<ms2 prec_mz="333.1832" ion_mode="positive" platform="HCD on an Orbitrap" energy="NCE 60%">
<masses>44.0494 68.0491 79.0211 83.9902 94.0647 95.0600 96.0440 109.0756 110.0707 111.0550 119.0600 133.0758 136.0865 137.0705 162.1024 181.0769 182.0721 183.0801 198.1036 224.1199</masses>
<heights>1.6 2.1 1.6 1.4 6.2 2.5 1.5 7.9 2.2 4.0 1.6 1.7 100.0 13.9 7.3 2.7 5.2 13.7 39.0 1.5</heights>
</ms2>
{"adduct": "[M+H]+", "formula": "C16H21FN6O", "smiles": "Cc1ccnc(N2CCN(c3nc(C(C)C)c(F)c(=O)[nH]3)CC2)n1"}
